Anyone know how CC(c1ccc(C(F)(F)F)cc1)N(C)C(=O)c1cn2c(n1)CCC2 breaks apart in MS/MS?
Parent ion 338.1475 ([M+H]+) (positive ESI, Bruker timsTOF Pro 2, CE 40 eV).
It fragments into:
High, >30%: [135.056 [C7H7N2O+]]
Mid, 5-30%: [133.046,153.056,166.099 [C8H12N3O+],173.058 [C9H8F3+]]
